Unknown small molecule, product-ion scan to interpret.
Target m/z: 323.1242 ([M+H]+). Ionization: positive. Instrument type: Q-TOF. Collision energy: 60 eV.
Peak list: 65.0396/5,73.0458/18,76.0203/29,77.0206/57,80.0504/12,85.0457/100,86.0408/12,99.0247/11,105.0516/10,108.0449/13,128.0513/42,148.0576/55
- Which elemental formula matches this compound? C13H20F2N2O3S
- Top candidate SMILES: O=C(N1CCC(F)(F)CC1)N(C1CC1)C1CCS(=O)(=O)C1
- So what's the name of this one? N-cyclopropyl-N-(1,1-dioxo-1lambda6-thiolan-3-yl)-4,4-difluoropiperidine-1-carboxamide
